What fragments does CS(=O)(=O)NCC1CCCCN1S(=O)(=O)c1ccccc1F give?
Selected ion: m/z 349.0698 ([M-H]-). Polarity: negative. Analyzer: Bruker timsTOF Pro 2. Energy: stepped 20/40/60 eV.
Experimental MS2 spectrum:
349.0688:38 | 329.0636:100 | 265.1003:5 | 251.0854:51 | 222.0621:5 | 217.1348:23 | 191.0901:5 | 158.9935:30 | 141.0026:6 | 95.0302:35 | 92.0501:6 | 77.9660:4
